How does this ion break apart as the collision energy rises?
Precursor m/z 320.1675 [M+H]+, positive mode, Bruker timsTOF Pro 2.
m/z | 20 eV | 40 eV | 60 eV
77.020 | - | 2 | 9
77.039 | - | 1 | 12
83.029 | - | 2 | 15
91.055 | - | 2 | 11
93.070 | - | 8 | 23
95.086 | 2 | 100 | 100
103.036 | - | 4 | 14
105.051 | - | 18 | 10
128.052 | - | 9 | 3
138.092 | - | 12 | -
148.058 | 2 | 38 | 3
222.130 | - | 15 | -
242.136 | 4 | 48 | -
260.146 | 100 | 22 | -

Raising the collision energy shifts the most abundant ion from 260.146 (C13H20F2NO2+) to 95.086 (C7H11+).
What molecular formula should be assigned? C15H23F2NO4. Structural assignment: C1CCCC(NC(=O)C(F)(F)C2(O)CCC2)(C(=O)OC)CC1.
